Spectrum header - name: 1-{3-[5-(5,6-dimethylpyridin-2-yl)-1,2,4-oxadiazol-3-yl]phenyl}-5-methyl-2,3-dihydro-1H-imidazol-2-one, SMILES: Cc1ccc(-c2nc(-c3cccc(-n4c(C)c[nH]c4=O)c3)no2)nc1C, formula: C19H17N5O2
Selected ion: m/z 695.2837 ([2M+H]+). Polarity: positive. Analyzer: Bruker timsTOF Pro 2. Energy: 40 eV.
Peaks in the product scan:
mz: 348.1464, int: 100 (C19H18N5O2+) | mz: 134.0606, int: 22 | mz: 106.0662, int: 14 (C7H8N+)
